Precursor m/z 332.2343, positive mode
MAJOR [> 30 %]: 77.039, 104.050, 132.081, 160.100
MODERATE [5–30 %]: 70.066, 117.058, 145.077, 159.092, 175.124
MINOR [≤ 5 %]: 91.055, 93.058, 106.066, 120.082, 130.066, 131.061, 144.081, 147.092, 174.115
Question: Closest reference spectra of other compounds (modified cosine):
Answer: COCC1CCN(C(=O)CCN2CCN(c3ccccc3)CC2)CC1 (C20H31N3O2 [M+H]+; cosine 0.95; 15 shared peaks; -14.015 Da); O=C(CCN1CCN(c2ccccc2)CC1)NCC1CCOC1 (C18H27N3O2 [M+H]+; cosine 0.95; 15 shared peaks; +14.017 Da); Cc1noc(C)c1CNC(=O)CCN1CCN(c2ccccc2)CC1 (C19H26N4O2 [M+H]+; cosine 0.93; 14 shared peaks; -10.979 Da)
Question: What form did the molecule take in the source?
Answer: [M+H]+
Question: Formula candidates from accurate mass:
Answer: C16H30FN3O3 (-0.3 ppm), C19H29N3O2 (+3.2 ppm), C12H26FN9O (+7.8 ppm); 13 CHNOPSFCl formulas within 10 ppm
Question: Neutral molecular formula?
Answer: C19H29N3O2
Question: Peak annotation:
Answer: 175.124 C11H15N2+, 160.100 C10H12N2+, 159.092 C10H11N2+, 145.077 C9H9N2+, 117.058 C8H7N+, 104.050 C7H6N+, 77.039 C6H5+, 70.066 C4H8N+
Question: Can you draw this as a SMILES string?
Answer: n1ccc(CCC(=O)NC2CCN(C3CCCCC3O)CC2)cc1
Question: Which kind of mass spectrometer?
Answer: Bruker timsTOF Pro 2
Question: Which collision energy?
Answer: 60 eV
Question: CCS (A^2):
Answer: 189.6
